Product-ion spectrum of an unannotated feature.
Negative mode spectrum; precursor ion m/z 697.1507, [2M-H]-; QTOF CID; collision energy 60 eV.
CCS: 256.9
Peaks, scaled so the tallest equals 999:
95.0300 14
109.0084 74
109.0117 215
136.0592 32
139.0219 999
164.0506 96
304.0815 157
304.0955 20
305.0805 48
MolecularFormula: C17H16FNO4S
Which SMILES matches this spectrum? CC(NC(=O)c1cc2c(s1)CCOC2)(C(=O)O)c1ccc(F)cc1
